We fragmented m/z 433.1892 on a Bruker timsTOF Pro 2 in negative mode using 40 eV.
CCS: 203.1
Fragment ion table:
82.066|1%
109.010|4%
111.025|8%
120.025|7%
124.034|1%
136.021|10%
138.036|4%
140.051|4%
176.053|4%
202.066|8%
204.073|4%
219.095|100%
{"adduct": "[M+HCOO]-", "formula": "C20H25FN4O3", "smiles": "CN1CCC(CNC(=O)N2CCC(c3noc4cc(F)ccc34)CC2)CC1=O", "name": "4-(6-fluoro-1,2-benzoxazol-3-yl)-N-[(1-methyl-2-oxopiperidin-4-yl)methyl]piperidine-1-carboxamide"}
